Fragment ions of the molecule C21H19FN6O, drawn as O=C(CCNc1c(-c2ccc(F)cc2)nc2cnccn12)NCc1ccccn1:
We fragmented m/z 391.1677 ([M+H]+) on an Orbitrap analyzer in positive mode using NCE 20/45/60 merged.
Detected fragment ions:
97.039 22
106.040 7
107.060 2
109.076 16
110.060 17
124.050 6
133.076 3
136.055 4
145.076 3
163.086 4
190.097 29
200.062 15
202.077 58
213.070 5
214.077 4
221.082 4
228.081 3
229.088 3
241.088 46
391.167 100
